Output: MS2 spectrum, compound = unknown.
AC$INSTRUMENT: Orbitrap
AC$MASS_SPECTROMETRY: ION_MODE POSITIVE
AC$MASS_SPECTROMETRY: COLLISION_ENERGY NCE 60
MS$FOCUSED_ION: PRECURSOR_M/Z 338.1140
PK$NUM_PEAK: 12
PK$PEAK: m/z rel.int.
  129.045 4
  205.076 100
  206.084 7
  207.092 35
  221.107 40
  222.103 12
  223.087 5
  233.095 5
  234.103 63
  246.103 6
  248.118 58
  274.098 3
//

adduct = [M+H]+
formula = C18H15N3O4
smiles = C(C(=O)O)C(Nc1nc(-c2ccccc2)nc2ccccc12)C(=O)O
